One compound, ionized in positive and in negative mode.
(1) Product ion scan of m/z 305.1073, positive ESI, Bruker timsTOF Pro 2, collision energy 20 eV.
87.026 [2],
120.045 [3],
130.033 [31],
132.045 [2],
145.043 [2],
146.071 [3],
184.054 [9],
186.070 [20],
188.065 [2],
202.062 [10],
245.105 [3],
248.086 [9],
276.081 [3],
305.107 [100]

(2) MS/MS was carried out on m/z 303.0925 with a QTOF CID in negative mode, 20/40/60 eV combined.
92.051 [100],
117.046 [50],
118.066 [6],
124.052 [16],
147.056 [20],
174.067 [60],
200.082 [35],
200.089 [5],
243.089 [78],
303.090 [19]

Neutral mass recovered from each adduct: 304.1000 from 305.1073 as [M+H]+, 304.0998 from 303.0925 as [M-H]-.
{"formula": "C14H16N4O2S", "fragments": "from the [M-H]- precursor, 243.089 C12H11N4O2-; 200.082 C11H10N3O-; 174.067 C9H8N3O-; 117.046 C7H5N2-; 92.051 C6H6N-", "smiles": "O=C(C1=NN(c2ccccc2)C(=O)CN1)N1CCSCC1"}
